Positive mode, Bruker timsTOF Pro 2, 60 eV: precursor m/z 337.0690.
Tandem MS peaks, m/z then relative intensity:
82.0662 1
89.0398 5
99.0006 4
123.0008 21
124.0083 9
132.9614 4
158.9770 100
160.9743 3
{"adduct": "[M+H]+", "neutral_mass": "336.0608", "formula": "C14H16Cl2F2N2O", "smiles": "O=C(NC1CCN(Cc2cc(Cl)cc(Cl)c2)CC1)C(F)F"}
